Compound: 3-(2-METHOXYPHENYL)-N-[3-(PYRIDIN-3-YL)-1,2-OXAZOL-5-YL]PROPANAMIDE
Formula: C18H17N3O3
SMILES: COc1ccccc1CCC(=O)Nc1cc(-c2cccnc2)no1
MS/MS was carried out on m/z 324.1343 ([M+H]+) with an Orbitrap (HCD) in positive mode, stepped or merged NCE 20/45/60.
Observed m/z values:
324.134 100 C18H18N3O3+
121.065 34 C8H9O+
135.055 21
105.044 15
162.066 10 C8H8N3O+
79.041 10 C5H5N+
91.054 10 C7H7+
107.060 8
117.044 6 C7H5N2+
163.050 5
93.070 4 C7H9+
109.064 4 C7H9O+
